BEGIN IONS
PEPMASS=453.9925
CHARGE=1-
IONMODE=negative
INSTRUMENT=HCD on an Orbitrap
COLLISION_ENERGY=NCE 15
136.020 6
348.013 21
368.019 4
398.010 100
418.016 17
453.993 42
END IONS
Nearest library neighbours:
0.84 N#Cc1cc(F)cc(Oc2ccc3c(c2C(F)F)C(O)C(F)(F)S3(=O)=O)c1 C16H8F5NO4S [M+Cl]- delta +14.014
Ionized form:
[M+Cl]-
Candidate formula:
C17H10F5NO4S
Fragment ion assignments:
418.016 C17H9F5NO4S-, 398.010 C17H8F4NO4S-, 368.019 C16H9F3NO4S-, 136.020 C7H3FNO-
Groups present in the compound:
sulfone, alcohol, nitrile, benzene ring, aryl fluoride
Write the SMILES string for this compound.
N#Cc1cc(F)cc(Oc2ccc(S(=O)(=O)C(F)F)c3c2CC(F)(F)C3O)c1
Assigned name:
(Rac)-PT2399
